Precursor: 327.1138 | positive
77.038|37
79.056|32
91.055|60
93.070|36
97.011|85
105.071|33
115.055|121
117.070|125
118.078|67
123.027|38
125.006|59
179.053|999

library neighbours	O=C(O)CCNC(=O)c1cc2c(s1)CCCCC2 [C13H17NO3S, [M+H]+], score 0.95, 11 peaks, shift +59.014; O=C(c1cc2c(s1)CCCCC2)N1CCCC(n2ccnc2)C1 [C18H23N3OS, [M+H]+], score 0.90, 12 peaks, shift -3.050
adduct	[M+Na]+
candidate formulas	C16H20N2O2S (+0.1 ppm), C11H23F3N2S2 (-2.9 ppm), C13H19ClF2N4 (-6.7 ppm), C18H18F2O2 (-9.6 ppm); 43 CHNOPSFCl formulas within 10 ppm
formula	C16H20N2O2S
fragments	179.053 C10H11OS+; 125.006 C6H5OS+; 123.027 C7H7S+; 97.011 C5H5S+
smiles	Cc1cc(CN(C)C(=O)c2cc3c(s2)CCCCC3)no1
name	N-methyl-N-[(5-methyl-1,2-oxazol-3-yl)methyl]-4H,5H,6H,7H,8H-cyclohepta[b]thiophene-2-carboxamide
instrument	Bruker timsTOF Pro 2
collision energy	60 eV
ccs	185.4
